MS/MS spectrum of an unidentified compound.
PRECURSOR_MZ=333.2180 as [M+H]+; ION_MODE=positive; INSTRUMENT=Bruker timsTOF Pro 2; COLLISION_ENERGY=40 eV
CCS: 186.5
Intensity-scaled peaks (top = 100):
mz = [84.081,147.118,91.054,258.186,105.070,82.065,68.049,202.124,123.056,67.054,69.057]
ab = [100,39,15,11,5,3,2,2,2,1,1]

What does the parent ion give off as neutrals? C2H5NO2 (glycine) to 258.186. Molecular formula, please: C19H28N2O3. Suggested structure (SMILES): CCCCc1ccc(CC(=O)N2CCC(C)(NCC(=O)O)C2)cc1.
